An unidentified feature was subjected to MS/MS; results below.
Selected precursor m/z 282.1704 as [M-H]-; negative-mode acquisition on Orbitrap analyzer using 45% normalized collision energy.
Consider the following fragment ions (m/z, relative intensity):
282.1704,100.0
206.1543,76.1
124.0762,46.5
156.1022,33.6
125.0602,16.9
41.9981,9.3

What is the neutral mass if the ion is [M-H]-? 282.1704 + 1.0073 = 283.1777 Da.
7 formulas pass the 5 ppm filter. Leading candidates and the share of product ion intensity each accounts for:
C9H26N5O3P +1.2 ppm, 65%
C15H25NO4 -2.4 ppm, 100%
C8H22FN7O3 +3.0 ppm, 65%
Note: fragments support C15H25NO4 best. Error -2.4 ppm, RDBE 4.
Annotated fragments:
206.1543 C13H20NO-, loss of C2H4O3
156.1022 C8H14NO2-, loss of C7H10O2
125.0602 C7H9O2-, loss of C8H15NO2
124.0762 C7H10NO-, loss of C8H14O3
41.9981 CNO-, loss of C14H24O3; cyanate
Which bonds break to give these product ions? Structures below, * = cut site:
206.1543 *C1CCC(NC(=O)C2(*)CCCCC2)CC1
156.1022 *NC(=O)C1(OC)CCCCC1
125.0602 *C1CCC(C(=O)O)CC1
Answer: C15H25NO4, COC1(C(=O)NC2CCC(C(=O)O)CC2)CCCCC1
